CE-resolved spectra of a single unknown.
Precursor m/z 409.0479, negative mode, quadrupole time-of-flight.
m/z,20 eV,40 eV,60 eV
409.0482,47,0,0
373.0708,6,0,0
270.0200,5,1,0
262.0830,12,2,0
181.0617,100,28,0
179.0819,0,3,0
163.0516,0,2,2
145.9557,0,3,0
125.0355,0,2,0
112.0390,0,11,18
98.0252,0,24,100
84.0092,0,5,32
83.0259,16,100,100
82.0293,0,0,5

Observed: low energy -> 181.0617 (C8H9N2O3-) base peak; high energy -> 98.0252 (C4H4NO2-) base peak.
Adduct	[M-H]-
Formula	C17H16Cl2N4O4
Smiles	O=C(NC1C2CC1N(C(=O)CN1C(=O)CCC1=O)C2)c1ncc(Cl)cc1Cl
